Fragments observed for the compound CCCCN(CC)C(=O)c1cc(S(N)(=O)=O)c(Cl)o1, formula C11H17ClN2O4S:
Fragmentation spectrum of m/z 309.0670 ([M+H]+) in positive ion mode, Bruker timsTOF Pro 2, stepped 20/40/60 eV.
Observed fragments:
dominant, > 30 %: 309.067 [C11H18ClN2O4S+] 207.947 [C5H3ClNO4S+] 253.005 [C7H10ClN2O4S+]
intermediate, 5–30 %: 235.978 [C7H7ClNO4S+] 87.995 106.936
minor, ≤ 5 %: 164.941 [C4H2ClO3S+] 118.936 [C3ClOS+] 206.963 [C5H4ClN2O3S+] 92.998 [C5HO2+] 98.964 [C4ClO+] 190.921 [C5ClO4S+]
Collision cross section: 170.6
